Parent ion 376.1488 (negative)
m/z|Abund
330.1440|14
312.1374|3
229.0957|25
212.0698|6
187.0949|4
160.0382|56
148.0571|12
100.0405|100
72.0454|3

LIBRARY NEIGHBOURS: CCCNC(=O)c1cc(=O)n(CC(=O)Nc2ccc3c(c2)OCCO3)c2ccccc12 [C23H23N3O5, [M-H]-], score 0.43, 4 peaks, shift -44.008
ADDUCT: [M+HCOO]-
FORMULA: C15H20F3N3O2
FRAGMENTS: 229.0957 C11H12F3N2-; 160.0382 C7H5F3N-; 100.0405 C4H6NO2-
SMILES: CC(O)CNC(=O)NC1CCN(c2ccccc2C(F)(F)F)C1
INSTRUMENT: Bruker timsTOF Pro 2
COLLISION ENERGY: 40 eV
CCS: 183.2
